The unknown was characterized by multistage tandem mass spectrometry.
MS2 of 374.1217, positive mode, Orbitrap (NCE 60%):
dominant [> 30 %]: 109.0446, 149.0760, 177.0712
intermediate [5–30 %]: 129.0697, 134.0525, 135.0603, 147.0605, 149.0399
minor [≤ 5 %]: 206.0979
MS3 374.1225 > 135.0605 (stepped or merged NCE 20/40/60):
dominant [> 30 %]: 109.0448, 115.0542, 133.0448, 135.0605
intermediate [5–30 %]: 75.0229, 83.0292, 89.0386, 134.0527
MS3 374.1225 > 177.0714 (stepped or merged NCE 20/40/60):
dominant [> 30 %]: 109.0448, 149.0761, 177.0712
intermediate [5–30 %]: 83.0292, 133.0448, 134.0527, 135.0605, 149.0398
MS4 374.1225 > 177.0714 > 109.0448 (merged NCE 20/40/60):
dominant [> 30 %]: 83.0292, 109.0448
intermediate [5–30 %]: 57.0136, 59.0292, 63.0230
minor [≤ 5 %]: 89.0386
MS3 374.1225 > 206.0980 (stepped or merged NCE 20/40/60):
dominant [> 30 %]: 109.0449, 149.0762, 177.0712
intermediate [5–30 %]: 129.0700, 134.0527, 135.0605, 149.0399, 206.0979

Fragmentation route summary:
C20H21FNO3S+ -(C11H13NO3S)-> C9H8F+
C20H21FNO3S+ -(C9H11NO2S)-> C11H10FO+ -(C4H4O)-> C7H6F+
C20H21FNO3S+ -(C8H8O2S)-> C12H13FNO+
{"adduct": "[M+H]+", "formula": "C20H20FNO3S", "name": "Prasugrel", "smiles": "CC(=O)Oc1cc2c(s1)CCN(C(C(=O)C1CC1)c1ccccc1F)C2"}
